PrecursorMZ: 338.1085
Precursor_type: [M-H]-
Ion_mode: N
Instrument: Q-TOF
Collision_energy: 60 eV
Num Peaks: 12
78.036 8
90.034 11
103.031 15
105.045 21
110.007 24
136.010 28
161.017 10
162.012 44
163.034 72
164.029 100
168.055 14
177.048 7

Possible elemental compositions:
C17H17N5OS (+1.2 ppm), C13H22FNO6S (+1.7 ppm), C18H18N3O2P (+6.2 ppm); 64 CHNOPSFCl formulas within 10 ppm
What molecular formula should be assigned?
C17H17N5OS
Top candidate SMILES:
Cc1cc2c(NC3CCN(C(=O)c4ccccn4)C3)ncnc2s1
